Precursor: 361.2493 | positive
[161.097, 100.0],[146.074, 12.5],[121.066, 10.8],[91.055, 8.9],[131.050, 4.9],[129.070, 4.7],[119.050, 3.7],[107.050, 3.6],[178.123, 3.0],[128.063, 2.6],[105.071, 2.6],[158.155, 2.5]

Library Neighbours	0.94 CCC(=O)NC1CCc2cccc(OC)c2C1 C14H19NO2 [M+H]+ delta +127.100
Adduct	[M+H]+
Neutral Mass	360.2413
Formula	C21H32N2O3
Fragments	161.097 C11H13O+, 146.074 C10H10O+, 131.050 C9H7O+, 121.066 C8H9O+, 91.055 C7H7+
Diagnostic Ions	91.055 = benzyl/tropylium
Smiles	COc1ccc(C(NC(=O)NC2CCC(OC(C)C)CC2)C2CC2)cc1
Instrument	Bruker timsTOF Pro 2
Collision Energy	20/40/60 eV combined
Ccs	194.3
